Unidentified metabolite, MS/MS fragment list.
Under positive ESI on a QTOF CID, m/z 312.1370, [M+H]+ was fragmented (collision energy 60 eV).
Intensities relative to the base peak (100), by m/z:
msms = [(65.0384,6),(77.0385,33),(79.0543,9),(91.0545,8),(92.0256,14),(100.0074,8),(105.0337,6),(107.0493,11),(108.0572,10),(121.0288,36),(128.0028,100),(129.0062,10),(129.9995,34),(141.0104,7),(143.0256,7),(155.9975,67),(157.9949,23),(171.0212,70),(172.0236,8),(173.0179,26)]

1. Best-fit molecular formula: C16H22ClNO3
2. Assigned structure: CCOc1cc(CN2CC3C(CO)C3C2)cc(Cl)c1OC
